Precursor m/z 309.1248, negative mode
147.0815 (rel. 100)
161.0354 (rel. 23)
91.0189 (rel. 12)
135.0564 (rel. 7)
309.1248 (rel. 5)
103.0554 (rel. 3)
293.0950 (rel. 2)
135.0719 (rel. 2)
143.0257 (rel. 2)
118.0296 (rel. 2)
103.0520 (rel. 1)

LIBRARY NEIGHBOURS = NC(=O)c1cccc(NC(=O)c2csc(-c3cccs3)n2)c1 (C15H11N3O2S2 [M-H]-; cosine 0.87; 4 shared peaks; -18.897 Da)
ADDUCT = [M-H]-
NEUTRAL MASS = 310.1317
FORMULA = C18H18N2O3
PRECURSOR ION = C18H17N2O3-
SMILES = CC1Oc2c(C(=O)Nc3cccc(C(N)=O)c3)cccc2C1C
NAME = N-(3-carbamoylphenyl)-2,3-dimethyl-2,3-dihydro-1-benzofuran-7-carboxamide
INSTRUMENT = Bruker timsTOF Pro 2
COLLISION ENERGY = 40 eV
CCS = 182.1
